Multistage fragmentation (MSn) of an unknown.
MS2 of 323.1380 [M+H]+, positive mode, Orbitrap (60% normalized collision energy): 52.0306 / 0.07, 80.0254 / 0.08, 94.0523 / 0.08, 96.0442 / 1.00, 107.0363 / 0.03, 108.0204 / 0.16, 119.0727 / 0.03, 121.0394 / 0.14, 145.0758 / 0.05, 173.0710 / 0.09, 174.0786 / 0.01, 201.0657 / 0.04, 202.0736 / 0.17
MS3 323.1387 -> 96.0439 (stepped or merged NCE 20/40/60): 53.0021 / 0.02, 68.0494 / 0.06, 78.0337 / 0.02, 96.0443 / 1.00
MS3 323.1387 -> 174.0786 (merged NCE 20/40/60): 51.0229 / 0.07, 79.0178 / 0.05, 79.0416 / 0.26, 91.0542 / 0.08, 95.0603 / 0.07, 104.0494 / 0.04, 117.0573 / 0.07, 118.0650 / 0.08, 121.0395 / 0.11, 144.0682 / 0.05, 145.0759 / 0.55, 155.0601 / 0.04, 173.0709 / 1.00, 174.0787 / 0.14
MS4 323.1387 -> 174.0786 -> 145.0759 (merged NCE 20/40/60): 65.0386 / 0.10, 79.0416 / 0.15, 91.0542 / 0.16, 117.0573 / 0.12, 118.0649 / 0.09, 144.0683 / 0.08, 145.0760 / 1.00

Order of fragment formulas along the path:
C19H19N2O3+ -(C14H13NO2)-> C5H6NO+
C19H19N2O3+ -(C9H9O2)-> C10H10N2O+ -(CHO)-> C9H9N2+
Formula	C19H18N2O3
Smiles	Cc1ccc(C)c(OCc2ccc(C(=O)Nc3ccncc3)o2)c1
Name	5-[(2,5-dimethylphenoxy)methyl]-N-(4-pyridinyl)-2-furamide
